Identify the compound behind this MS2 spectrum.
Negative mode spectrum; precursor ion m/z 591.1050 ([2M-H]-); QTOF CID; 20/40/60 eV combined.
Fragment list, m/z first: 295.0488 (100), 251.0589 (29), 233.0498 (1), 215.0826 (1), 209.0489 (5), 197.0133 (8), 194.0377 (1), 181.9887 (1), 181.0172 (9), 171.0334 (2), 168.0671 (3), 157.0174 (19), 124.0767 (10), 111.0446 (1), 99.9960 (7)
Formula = C13H13ClN2O4
Smiles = Cc1oc(CN(C)C(=O)c2cc(Cl)c[nH]2)cc1C(=O)O
Name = 5-{[1-(4-chloro-1H-pyrrol-2-yl)-N-methylformamido]methyl}-2-methylfuran-3-carboxylic acid
